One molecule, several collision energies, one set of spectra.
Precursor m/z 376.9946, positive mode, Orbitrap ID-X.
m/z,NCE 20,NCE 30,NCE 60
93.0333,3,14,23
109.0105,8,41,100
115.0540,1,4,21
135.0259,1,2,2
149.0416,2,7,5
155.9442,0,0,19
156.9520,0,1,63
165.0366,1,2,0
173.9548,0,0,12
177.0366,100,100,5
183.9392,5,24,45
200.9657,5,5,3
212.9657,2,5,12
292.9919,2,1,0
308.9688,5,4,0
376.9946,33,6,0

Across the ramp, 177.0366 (C10H9OS+) is the base peak at the low end and 109.0105 (C6H5S+) at the high end.
Question: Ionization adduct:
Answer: [M+H]+
Question: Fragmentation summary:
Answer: 212.9657 C7H6BrN2O+, 183.9392 C6H3BrNO+, 177.0366 C10H9OS+, 156.9520 C5H4BrN+, 155.9442 C5H3BrN+, 109.0105 C6H5S+, 93.0333 C6H5O+
Question: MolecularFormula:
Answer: C16H13BrN2O2S
Question: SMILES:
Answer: O=C(NCC(c1ccsc1)c1ccco1)c1cncc(Br)c1
